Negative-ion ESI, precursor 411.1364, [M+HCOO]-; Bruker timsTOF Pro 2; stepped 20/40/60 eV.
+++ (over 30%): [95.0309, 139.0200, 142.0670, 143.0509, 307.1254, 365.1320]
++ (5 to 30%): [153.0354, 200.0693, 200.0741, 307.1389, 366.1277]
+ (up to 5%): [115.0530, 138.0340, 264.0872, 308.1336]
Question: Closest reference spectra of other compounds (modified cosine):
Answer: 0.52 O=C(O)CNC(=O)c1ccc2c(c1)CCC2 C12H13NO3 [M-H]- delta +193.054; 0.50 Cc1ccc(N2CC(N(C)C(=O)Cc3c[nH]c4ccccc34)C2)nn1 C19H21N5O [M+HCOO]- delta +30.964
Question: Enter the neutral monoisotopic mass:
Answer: 366.1380
Question: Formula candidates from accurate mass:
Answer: C21H19FN2O3 (+0.6 ppm), C11H25F3N4O2S2 (+3.0 ppm), C11H25F2N2O7P (+4.0 ppm), C19H19ClN6 (+6.1 ppm); 96 CHNOPSFCl formulas within 10 ppm
Question: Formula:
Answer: C21H19FN2O3
Question: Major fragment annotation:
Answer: 365.1320 C21H18FN2O3-, 115.0530 C4H7N2O2-, 95.0309 C6H4F-
Question: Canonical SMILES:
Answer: C(CNC(=O)COc1ccc2ccccc2c1)NC(=O)c1ccc(F)cc1
Question: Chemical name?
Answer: N-{2-[(4-fluorophenyl)formamido]ethyl}-2-(naphthalen-2-yloxy)acetamide
